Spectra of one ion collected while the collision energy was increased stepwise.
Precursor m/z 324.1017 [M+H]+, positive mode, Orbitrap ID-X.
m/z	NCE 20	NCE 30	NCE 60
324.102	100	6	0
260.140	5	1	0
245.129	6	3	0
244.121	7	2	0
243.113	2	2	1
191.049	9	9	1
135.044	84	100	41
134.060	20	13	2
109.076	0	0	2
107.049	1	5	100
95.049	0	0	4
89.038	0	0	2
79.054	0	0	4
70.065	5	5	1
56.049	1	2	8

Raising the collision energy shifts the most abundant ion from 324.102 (C14H18N3O4S+) to 107.049 (C7H7O+).
FORMULA	C14H17N3O4S
SMILES	CCn1cc(S(=O)(=O)NCc2ccc(C(=O)O)cc2)nc1C
